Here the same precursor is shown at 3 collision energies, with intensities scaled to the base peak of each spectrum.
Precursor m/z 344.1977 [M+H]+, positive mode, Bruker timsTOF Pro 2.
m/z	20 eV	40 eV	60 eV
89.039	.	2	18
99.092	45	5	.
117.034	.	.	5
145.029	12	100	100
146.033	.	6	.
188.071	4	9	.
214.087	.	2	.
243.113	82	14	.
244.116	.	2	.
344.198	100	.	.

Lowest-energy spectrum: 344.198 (C19H26N3O3+) on top. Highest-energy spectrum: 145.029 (C9H5O2+) on top.
fragments	243.113 C14H15N2O2+, 145.029 C9H5O2+, 99.092 C5H11N2+, 89.039 C7H5+
formula	C19H25N3O3
smiles	CCC(C)NC(=O)CN1CCN(C(=O)c2coc3ccccc23)CC1
